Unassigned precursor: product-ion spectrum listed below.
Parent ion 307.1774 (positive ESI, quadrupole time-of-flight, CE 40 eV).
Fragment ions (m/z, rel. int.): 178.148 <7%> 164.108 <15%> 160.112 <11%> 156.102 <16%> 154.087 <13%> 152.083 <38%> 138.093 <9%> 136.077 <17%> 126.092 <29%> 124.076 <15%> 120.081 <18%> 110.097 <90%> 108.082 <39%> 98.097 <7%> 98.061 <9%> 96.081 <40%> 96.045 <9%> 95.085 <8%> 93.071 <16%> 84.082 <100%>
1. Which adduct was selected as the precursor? [M+H]+
2. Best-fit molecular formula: C15H22N4O3
3. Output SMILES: CCc1c(C(=O)N2CCC3(C(=O)O)CCCC23)nnn1CC
